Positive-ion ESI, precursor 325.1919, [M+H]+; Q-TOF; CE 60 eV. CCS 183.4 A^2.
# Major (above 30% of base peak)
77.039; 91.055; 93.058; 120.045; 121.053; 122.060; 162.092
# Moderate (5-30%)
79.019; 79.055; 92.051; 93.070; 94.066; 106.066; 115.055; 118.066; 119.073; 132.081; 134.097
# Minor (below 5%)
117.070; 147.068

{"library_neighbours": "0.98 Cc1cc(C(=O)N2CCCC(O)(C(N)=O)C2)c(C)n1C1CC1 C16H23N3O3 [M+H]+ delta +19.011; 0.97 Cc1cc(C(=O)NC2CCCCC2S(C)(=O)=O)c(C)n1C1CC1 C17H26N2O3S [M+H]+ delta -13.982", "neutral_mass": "324.1838", "candidate_formulas": "C20H24N2O2 (+2.6 ppm), C10H22F2N8O2 (+3.8 ppm), C17H28ClF3 (+4.5 ppm); 28 CHNOPSFCl formulas within 10 ppm", "formula": "C20H24N2O2", "fragments": "162.092 C10H12NO+; 121.053 C7H7NO+; 120.045 C7H6NO+", "smiles": "COc1cccc(C2(NC(=O)c3cc(C)n(C4CC4)c3C)CC2)c1", "name": "1-cyclopropyl-N-[1-(3-methoxyphenyl)cyclopropyl]-2,5-dimethyl-1H-pyrrole-3-carboxamide"}
